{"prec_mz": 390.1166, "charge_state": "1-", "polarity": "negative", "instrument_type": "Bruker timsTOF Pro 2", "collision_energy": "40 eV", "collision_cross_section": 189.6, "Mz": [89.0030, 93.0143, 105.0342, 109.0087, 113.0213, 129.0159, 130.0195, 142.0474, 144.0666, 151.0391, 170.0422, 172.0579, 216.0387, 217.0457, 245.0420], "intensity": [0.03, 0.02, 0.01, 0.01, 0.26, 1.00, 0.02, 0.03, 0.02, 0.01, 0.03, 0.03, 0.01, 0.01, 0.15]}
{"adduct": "[M-H]-", "formula": "C20H19F2NO5", "smiles": "O=C(O)CC1CN(C(=O)C(Oc2ccc(F)c(F)c2)c2ccccc2)CCO1"}
